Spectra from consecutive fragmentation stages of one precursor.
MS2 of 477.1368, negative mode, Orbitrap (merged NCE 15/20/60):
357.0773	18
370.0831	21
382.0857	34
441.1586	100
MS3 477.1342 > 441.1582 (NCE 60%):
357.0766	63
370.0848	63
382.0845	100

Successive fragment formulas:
C25H23Cl2N6- -(ClH)-> C25H22ClN6-
ADDUCT: [M+Cl]-
FORMULA: C25H23ClN6
SMILES: CN1CCN(c2ccc3nc(-c4ccc5nc(-c6ccc(Cl)cc6)[nH]c5c4)[nH]c3c2)CC1
NAME: 2'-(4-Chlorophenyl)-6-(4-methylpiperazin-1-yl)-1H,3'H-2,5'-bibenzimidazole
